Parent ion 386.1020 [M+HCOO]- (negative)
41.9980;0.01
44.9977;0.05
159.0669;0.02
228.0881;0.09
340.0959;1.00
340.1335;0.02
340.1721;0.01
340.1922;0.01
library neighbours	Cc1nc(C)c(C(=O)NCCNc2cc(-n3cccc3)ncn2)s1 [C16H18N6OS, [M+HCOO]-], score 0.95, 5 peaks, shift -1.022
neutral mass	341.1043
candidate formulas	C17H16ClN5O (-1.6 ppm), C9H19F4N3O4S (+1.6 ppm), C14H25ClFNOS2 (-3.6 ppm), C14H16FN3O6 (+4.3 ppm); 38 CHNOPSFCl formulas within 5 ppm
formula	C17H16ClN5O
fragments	340.0959 C17H15ClN5O-, 228.0881 C11H10N5O-
smiles	O=C(NCCNc1cc(-n2cccc2)ncn1)c1ccccc1Cl
instrument	Orbitrap ID-X
collision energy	NCE 20
